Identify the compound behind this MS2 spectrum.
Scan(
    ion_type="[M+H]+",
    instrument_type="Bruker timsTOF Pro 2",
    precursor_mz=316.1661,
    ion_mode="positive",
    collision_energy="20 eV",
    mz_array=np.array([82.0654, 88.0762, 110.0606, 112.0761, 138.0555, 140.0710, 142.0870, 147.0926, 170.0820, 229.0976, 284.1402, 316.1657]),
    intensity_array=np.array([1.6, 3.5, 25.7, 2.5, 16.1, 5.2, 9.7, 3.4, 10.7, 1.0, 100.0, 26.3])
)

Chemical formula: C17H21N3O3
Name: 4-[3-(4-ethylphenyl)-1,2,4-oxadiazol-5-yl]-1-(2-methoxyethyl)pyrrolidin-2-one
SMILES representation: CCc1ccc(-c2noc(C3CC(=O)N(CCOC)C3)n2)cc1
